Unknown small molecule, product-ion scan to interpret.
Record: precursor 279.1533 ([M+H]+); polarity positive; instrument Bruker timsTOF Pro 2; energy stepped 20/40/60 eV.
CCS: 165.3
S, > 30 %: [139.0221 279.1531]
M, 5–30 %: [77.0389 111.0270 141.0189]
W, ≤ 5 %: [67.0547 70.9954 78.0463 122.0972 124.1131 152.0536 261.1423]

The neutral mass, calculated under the [M+H]+ assumption, is 279.1533 - 1.0073 = 278.1460 Da.
Considering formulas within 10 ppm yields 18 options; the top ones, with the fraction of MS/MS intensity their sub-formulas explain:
C15H22N2OS +2.7 ppm, 96%
C12H20F2N2O3 +6.6 ppm, 79%
C8H19FN8S +8.2 ppm, 30%
C15H22N2OS explains the most fragment signal, so it is taken as the formula (+2.7 ppm, 6 rings plus double bonds).
Can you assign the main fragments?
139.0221 C7H7OS+, loss of C8H16N2
111.0270 C6H7S+, loss of C9H16N2O
78.0463 C6H6+, loss of C9H17N2OS
77.0389 C6H5+, loss of C9H18N2OS
67.0547 C5H7+, loss of C10H16N2OS
Parts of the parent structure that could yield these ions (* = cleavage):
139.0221 *C(=O)c1cc(C)sc1C
111.0270 *c1cc(C)sc1C
Confirmed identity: N-[(1-cyclopropylpyrrolidin-3-yl)methyl]-2,5-dimethylthiophene-3-carboxamide, C15H22N2OS, c1(C(=O)NCC2CCN(C3CC3)C2)cc(C)sc1C
